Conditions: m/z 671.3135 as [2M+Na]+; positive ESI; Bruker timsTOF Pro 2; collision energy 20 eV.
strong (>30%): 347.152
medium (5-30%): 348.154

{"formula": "C15H24N4O2S"}
